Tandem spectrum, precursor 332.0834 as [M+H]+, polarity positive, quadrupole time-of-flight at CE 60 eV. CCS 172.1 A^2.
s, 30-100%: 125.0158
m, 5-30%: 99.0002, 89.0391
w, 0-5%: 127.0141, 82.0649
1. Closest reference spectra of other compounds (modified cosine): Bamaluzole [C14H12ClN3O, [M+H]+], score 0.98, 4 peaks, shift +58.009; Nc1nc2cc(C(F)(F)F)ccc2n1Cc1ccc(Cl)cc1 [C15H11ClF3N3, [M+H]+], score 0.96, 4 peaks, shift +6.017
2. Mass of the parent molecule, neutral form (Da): 331.0757
3. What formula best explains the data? C13H18ClN3O3S
4. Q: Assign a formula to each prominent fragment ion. 125.0158 C7H6Cl+, 89.0391 C7H5+
5. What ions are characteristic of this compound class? 125.0158 = chlorobenzyl
6. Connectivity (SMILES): Cc1cc(Cl)ccc1S(=O)(=O)NCC1CCN(C(N)=O)C1
